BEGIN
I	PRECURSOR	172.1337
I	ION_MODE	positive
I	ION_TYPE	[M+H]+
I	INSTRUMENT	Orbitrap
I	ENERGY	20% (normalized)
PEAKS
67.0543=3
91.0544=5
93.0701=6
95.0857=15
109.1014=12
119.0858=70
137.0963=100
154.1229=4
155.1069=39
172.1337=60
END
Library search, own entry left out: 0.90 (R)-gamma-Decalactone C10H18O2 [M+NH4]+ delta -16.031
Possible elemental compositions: C9H17NO2 (+2.9 ppm)
Candidate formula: C9H17NO2
Assign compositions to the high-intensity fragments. 155.1069 C9H15O2+; 154.1229 C9H16NO+; 137.0963 C9H13O+; 119.0858 C9H11+; 109.1014 C8H13+; 95.0857 C7H11+; 93.0701 C7H9+; 91.0544 C7H7+
Report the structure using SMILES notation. C(CC(=O)O)C1CCCCC1N
What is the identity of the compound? 3-(2-aminocyclohexyl)propanoic acid
